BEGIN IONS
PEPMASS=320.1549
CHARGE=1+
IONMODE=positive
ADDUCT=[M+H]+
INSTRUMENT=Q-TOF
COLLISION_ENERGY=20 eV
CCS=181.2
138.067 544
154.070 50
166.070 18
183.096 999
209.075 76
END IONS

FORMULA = C15H21N5OS
FRAGMENTS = 209.075 C10H13N2OS+, 183.096 C9H15N2S+, 154.070 C8H12NS+, 138.067 C6H8N3O+
NAME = 3-(1,3-dimethyl-1H-pyrazol-5-yl)-1-[2-(4,5,6,7-tetrahydro-1,3-benzothiazol-2-yl)ethyl]urea
SMILES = Cc1cc(NC(=O)NCCc2nc3c(s2)CCCC3)n(C)n1
